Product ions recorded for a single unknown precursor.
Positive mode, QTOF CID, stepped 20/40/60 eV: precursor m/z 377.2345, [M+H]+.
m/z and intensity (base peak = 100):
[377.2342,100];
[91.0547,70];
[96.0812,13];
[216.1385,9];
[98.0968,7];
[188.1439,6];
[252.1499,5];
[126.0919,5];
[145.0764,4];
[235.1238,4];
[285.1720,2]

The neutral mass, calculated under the [M+H]+ assumption, is 377.2345 - 1.0073 = 376.2272 Da.
With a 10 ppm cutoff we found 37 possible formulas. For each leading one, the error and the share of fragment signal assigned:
C20H29FN4O2 -0.6 ppm, 93%
C21H33N2O2P -2.0 ppm, 92%
C23H28N4O +2.4 ppm, 100%
C13H26F2N10O +3.5 ppm, 97%
C20H32N4OS -6.5 ppm, 93%
Final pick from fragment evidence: C23H28N4O, at +2.4 ppm, RDBE 12.
Annotated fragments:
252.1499 C16H18N3+, loss of C7H11NO
216.1385 C14H18NO+, loss of C9H11N3
188.1439 C13H18N+, loss of C10H11N3O
145.0764 C9H9N2+, loss of C14H20N2O
126.0919 C7H12NO+, loss of C16H17N3
98.0968 C6H12N+, loss of C17H17N3O
96.0812 C6H10N+, loss of C17H19N3O
91.0547 C7H7+, loss of C16H22N4O; benzyl/tropylium
Assign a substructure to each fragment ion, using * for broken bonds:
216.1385 *C(=O)C1(C)CCN(Cc2ccccc2)CC1
188.1439 *C1(C)CCN(Cc2ccccc2)CC1
145.0764 *CCc1ccc2cn[nH]c2c1
126.0919 *C(=O)C1(C)CCN(*)CC1
These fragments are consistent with 1-benzyl-N-[2-(1H-indazol-6-yl)ethyl]-4-methylpiperidine-4-carboxamide, C23H28N4O (CC1(C(=O)NCCc2ccc3cn[nH]c3c2)CCN(Cc2ccccc2)CC1).
